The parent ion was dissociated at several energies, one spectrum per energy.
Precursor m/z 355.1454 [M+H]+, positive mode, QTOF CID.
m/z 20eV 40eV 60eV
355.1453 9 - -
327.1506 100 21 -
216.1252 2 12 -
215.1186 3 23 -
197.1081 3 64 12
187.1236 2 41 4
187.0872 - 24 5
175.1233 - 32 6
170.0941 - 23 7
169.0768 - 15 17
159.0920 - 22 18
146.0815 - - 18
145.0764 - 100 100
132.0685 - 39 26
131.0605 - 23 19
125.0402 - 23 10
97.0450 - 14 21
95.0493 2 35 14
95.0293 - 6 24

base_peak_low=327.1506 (C19H20FN2O2+); base_peak_high=145.0764 (C9H9N2+)
Major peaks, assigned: 327.1506 C19H20FN2O2+, 216.1252 C13H16N2O+, 175.1233 C11H15N2+, 159.0920 C10H11N2+, 145.0764 C9H9N2+, 132.0685 C8H8N2+, 131.0605 C8H7N2+, 125.0402 C7H6FO+. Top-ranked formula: C20H19FN2O3. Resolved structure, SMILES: O=C(COc1ccccc1F)N1c2ccccc2NC(=O)C12CCCC2.
